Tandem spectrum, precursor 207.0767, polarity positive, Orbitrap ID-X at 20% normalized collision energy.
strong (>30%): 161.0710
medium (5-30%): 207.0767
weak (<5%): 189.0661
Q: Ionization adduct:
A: [M+H]+
Q: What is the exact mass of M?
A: 206.0691
Q: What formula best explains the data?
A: C10H10N2O3
Q: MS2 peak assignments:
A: 161.0710 C9H9N2O+
Q: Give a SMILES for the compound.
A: Cn1c(=O)n(CC(=O)O)c2ccccc21
